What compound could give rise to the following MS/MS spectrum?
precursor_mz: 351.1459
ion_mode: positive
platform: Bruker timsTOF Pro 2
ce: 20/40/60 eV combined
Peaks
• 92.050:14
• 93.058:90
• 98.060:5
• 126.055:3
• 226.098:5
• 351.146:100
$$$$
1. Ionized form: [M+H]+
2. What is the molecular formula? C19H18N4O3
3. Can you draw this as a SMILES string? O=C1CC(c2nc(-c3cccc(OCc4cccnc4)c3)no2)CCN1
